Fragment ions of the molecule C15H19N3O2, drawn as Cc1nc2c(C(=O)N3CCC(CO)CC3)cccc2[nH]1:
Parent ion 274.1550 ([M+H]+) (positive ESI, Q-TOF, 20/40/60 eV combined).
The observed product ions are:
strong (> 30 %): 131.061 [C8H7N2+] 159.057 [C9H7N2O+] 274.155 [C15H20N3O2+]
medium (5–30 %): 90.035 [C6H4N+] 104.050 [C7H6N+]
weak (≤ 5 %): 98.098 [C6H12N+]
Collision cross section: 168.3
